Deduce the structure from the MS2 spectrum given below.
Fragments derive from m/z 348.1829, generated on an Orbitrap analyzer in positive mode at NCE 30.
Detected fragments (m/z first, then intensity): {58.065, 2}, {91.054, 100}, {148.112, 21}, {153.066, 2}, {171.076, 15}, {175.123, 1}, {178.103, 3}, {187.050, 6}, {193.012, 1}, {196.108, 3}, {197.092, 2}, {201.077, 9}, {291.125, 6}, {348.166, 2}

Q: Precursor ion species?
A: [M+H]+
Q: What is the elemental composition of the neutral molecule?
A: C20H21N5O
Q: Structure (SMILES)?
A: O=C(NCc1ccnc(-n2cccn2)c1)N(Cc1ccccc1)C1CC1
